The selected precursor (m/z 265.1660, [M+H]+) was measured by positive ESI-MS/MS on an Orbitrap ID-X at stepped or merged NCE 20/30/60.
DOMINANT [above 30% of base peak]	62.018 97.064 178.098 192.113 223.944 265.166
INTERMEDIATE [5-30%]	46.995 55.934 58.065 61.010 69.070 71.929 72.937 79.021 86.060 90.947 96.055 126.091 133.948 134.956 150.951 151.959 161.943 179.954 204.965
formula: C13H20N4O2
smiles: CN(C)C(=O)Cn1cc(NC(=O)C2CC2(C)C)cn1
